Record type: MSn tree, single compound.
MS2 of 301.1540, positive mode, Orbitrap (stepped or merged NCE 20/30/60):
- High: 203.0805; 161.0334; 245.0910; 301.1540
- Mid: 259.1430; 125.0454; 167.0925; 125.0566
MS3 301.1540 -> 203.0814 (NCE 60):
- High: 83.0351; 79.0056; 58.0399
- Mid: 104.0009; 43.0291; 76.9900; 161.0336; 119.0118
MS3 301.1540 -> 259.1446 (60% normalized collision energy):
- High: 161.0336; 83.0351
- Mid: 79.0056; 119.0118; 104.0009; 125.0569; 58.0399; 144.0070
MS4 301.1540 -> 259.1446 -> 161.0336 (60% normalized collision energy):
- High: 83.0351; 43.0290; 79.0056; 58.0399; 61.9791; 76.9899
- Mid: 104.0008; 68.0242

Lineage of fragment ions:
C12H22ClN6O+ -(C6H10O)-> C6H12ClN6+
Adduct: [M+H]+
Formula: C12H21ClN6O
Smiles: n1c(NC(C)C)nc(Cl)nc1N(CCCC)NC(C)=O
Name: Acetic acid N'-butyl-N'-(4-chloro-6-isopropylamino-[1,3,5]triazin-2-yl)-hydrazide
